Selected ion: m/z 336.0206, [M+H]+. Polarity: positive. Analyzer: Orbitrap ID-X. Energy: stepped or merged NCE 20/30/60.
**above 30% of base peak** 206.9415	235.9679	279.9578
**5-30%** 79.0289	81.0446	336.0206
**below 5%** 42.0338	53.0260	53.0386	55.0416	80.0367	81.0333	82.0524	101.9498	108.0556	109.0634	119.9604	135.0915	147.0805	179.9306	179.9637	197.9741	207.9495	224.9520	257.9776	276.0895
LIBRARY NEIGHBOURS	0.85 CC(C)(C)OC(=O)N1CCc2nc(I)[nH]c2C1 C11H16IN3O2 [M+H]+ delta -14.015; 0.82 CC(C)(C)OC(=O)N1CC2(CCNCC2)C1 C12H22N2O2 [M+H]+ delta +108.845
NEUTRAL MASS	335.0131
FORMULA	C10H14IN3O2
FRAGMENTS	279.9578 C6H7IN3O2+; 235.9679 C5H7IN3+; 206.9415 C4H4IN2+; 81.0446 C4H5N2+; 79.0289 C4H3N2+
SMILES	CC(C)(C)OC(=O)N1Cc2[nH]nc(I)c2C1
